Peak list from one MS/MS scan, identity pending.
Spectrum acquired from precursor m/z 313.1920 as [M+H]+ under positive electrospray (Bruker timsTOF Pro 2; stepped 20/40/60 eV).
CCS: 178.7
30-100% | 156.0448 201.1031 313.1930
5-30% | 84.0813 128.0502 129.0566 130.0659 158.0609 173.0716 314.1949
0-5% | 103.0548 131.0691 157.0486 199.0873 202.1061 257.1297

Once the [M+H]+ adduct is accounted for, M = 313.1920 - 1.0073 = 312.1847 Da.
We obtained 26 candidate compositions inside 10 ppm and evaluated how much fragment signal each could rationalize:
C10H26FN6O2P +2.7 ppm, 37%
C19H24N2O2 +3.0 ppm, 82%
C9H22F2N8O2 +4.3 ppm, 50%
C11H28N4O4S +5.1 ppm, 44%
C14H25ClN6 +5.8 ppm, 28%
In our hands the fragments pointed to C19H24N2O2: +3.0 ppm, RDBE 9.
What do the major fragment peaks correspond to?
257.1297 C15H17N2O2+, loss of C4H8
201.1031 C12H13N2O+, loss of C7H12O
173.0716 C10H9N2O+, loss of C9H16O
158.0609 C10H8NO+, loss of C9H17NO
156.0448 C10H6NO+, loss of C9H19NO
130.0659 C9H8N+, loss of C10H17NO2
128.0502 C9H6N+, loss of C10H19NO2
84.0813 C5H10N+, loss of C14H15NO2
Putative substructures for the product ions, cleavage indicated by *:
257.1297 *OCCC(*)N(CC)C(=O)c1cncc2ccccc12
201.1031 *N(CC)C(=O)c1cncc2ccccc12
173.0716 *N(*)C(=O)c1cncc2ccccc12
158.0609 *C(=O)c1cncc2ccccc12
Hence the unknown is CCN(C(=O)c1cncc2ccccc12)C1CCOC(C)(C)C1, corresponding to C19H24N2O2.
